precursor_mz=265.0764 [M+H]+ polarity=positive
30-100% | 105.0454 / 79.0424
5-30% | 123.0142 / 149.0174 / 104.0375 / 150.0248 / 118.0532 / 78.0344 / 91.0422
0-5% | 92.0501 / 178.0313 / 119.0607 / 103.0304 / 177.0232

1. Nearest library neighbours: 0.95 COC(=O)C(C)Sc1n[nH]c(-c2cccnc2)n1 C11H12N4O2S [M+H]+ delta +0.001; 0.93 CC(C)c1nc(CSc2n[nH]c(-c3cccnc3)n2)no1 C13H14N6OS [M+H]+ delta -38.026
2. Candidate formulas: C9H6F2N8 (+2.9 ppm), C11H12N4O2S (+3.9 ppm), C13H10F2N2O2 (-7.2 ppm); 32 CHNOPSFCl formulas within 10 ppm
3. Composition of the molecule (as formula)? C11H12N4O2S
4. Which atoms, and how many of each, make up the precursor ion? C11H13N4O2S+
5. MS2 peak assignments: 79.0424 C5H5N+; 78.0344 C5H4N+
6. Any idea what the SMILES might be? C(Sc1n[nH]c(-c2cccnc2)n1)C(=O)OCC
7. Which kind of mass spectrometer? Bruker timsTOF Pro 2
8. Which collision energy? 60 eV
